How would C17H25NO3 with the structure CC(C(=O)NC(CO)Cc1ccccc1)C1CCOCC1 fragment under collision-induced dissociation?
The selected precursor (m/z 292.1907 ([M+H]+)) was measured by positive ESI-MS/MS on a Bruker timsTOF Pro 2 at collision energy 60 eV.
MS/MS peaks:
MAJOR (30-100%): [91.054,83.049]
MODERATE (5-30%): [97.065,115.055,117.069,67.055,79.055,105.070,65.038]
MINOR (0-5%): [95.085,77.038,69.070]
Ion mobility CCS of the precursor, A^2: 167.6
